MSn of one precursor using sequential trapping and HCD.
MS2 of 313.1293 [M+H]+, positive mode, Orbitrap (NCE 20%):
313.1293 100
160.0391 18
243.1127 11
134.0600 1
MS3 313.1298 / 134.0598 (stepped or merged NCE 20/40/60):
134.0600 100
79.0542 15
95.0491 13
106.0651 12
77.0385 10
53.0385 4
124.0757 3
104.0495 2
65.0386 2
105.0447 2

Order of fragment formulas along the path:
C16H17N4O3+, minus C8H9N3O2 gives C8H8NO+
formula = C16H16N4O3
smiles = Cc1ccc2oc(C(=O)N3CCCCC3c3ncon3)cc2n1
